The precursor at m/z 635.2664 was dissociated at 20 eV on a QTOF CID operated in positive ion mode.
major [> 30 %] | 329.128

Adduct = [2M+Na]+
Neutral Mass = 306.1380
Formula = C16H19FN2O3
